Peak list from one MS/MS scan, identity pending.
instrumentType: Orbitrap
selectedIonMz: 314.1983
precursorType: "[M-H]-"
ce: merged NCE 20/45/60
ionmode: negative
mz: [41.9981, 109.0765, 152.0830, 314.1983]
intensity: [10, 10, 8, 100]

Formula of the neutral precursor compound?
C17H25N5O
Give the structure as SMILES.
Cc1n[nH]c(C)c1CC(=O)NC1CCCc2cnn(C(C)C)c21
